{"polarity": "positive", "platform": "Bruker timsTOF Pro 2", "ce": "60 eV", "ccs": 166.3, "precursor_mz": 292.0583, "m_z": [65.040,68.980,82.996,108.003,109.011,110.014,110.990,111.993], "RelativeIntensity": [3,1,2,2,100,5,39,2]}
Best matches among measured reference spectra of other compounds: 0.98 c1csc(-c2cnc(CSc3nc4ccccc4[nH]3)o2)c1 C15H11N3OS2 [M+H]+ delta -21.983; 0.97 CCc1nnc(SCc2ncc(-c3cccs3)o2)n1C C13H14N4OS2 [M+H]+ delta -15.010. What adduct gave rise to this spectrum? [M+H]+. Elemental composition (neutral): C13H13N3OS2. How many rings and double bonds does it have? 9. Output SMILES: CCn1ccnc1SCc1ncc(-c2cccs2)o1.
